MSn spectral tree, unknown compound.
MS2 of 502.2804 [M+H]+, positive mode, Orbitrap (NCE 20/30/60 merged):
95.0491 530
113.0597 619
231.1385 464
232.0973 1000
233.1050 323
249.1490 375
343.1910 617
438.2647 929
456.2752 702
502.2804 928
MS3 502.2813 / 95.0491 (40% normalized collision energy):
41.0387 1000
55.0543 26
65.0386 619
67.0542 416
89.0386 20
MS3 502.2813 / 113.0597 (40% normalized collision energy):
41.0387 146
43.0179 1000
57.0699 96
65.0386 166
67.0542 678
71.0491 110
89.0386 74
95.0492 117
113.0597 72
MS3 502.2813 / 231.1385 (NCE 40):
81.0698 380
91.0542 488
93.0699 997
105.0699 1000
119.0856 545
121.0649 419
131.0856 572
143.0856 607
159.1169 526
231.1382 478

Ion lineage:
C28H40NO7+, minus C22H33NO6 gives C6H7O+
C28H40NO7+, minus C22H31NO5 gives C6H9O2+
C28H40NO7+, minus C13H21NO5 gives C15H19O2+
Formula	C28H39NO7
Np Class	Terpenoids; Pseudoalkaloids; Isoindole alkaloids
Smiles	CC(C)C(C(=O)O)N1Cc2c(cc(O)c3c2OC2(C3)C(C)CCC3C(C)(C)C(O)C(O)CC32C)C1=O
Reported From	Stachybotrys chartarum
